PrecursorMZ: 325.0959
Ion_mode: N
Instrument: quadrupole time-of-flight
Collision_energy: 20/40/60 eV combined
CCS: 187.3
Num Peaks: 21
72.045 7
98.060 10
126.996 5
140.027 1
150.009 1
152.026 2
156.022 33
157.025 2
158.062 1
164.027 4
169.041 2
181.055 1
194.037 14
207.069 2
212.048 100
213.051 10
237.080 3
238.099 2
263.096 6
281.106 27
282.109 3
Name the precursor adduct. [M-H]-. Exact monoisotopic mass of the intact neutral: 326.1033. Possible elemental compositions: C15H19ClN2O4 (-0.5 ppm), C10H15N8O3P (+8.3 ppm), C8H19Cl2F3N6 (+9.6 ppm); 64 CHNOPSFCl formulas within 10 ppm. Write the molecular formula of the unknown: C15H19ClN2O4. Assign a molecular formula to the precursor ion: C15H18ClN2O4-. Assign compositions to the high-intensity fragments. 281.106 C14H18ClN2O2-, 263.096 C14H16ClN2O-, 237.080 C12H14ClN2O-, 212.048 C10H11ClNO2-, 194.037 C10H9ClNO-, 164.027 C9H7ClN-, 98.060 C5H8NO-, 72.045 C3H6NO-. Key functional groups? carboxylic acid; amide; aniline nitrogen; benzene ring; morpholine; aryl chloride. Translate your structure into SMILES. CC(C(=O)O)C(=O)NCc1cc(Cl)ccc1N1CCOCC1.
